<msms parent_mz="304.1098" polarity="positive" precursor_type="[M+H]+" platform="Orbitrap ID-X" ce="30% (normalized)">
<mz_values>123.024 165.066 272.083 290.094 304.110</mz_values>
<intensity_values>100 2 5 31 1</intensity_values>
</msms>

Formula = C15H14FN3O3
Fragments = 290.094 C14H13FN3O3+; 272.083 C14H11FN3O2+; 123.024 C7H4FO+
Smiles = C1c2c(C(=O)OC)n[nH]c2CCN1C(=O)c1ccccc1F
